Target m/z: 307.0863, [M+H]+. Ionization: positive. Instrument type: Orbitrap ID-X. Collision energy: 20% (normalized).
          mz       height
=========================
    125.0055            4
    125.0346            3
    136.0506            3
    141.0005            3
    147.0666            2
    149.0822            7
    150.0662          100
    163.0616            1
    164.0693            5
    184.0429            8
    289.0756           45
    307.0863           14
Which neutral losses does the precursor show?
H2O (water) to 289.0756
Elemental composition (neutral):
C13H14N4O3S
Putative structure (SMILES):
O=C(NCCNS(=O)(=O)c1ccccc1)c1cnccn1
So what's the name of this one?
N-{2-[(phenylsulfonyl)amino]ethyl}pyrazine-2-carboxamide
